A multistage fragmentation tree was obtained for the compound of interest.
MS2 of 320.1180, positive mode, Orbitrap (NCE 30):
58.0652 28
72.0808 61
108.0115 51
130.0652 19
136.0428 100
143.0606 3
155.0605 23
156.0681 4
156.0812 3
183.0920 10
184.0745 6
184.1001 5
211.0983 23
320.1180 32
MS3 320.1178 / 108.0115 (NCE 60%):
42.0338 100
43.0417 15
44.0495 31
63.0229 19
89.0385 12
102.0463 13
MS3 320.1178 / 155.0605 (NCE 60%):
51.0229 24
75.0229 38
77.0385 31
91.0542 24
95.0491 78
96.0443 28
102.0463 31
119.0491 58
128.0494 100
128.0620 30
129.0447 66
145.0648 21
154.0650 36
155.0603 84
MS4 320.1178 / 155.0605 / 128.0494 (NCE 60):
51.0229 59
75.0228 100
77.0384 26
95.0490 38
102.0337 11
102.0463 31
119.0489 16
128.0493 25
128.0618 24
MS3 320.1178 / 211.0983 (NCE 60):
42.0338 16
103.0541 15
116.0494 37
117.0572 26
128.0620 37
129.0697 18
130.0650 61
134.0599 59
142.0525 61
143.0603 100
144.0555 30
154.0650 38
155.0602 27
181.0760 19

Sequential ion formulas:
C14H18N5O2S+, minus C12H12N4 gives C2H6NO2S+
C14H18N5O2S+, minus C2H7NO2S gives C12H11N4+
{"adduct": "[M+H]+", "formula": "C14H17N5O2S", "smiles": "O=S(=O)(CCn1cc(-c2ccc3[nH]ccc3c2)nn1)N(C)C"}
